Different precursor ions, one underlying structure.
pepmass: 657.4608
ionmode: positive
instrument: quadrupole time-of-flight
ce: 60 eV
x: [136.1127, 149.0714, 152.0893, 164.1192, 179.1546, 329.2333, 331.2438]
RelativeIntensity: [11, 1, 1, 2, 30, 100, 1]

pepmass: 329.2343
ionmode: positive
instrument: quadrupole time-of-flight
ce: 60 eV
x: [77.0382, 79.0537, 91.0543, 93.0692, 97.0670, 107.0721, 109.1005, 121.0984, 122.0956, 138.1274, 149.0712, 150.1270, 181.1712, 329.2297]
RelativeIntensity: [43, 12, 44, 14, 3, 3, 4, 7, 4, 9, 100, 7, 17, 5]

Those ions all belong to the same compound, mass 328.2268 from 657.4608 as [2M+H]+, 328.2270 from 329.2343 as [M+H]+.
formula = C19H28N4O
fragments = from the [M+H]+ precursor, 149.0712 C8H9N2O+; 93.0692 C7H9+; 91.0543 C7H7+; 79.0537 C6H7+; 77.0382 C6H5+
smiles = CN1CC23CCCCC2(C1)CN(C(=O)c1cc(C2(C)CC2)n[nH]1)C3
